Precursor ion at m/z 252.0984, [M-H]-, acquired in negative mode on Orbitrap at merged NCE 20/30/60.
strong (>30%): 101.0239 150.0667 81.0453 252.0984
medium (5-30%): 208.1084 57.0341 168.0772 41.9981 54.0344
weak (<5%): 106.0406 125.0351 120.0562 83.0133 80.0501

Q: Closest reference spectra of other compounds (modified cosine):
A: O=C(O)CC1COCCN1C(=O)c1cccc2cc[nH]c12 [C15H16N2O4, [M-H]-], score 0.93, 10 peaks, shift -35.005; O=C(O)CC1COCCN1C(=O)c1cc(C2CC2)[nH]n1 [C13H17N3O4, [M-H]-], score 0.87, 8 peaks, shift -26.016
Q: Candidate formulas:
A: C6H16ClN7O2 (+1.1 ppm), C9H17F2N3OS (-1.4 ppm), C11H15N3O4 (-2.3 ppm), C12H16FN3S (+3.1 ppm); 6 CHNOPSFCl formulas within 5 ppm
Q: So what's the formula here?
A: C11H15N3O4
Q: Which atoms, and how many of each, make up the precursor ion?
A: C11H14N3O4-
Q: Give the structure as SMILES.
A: Cc1cn[nH]c1C(=O)N1CCOCC1CC(=O)O
Q: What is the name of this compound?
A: 2-[4-(4-methyl-1H-pyrazole-3-carbonyl)morpholin-3-yl]acetic acid
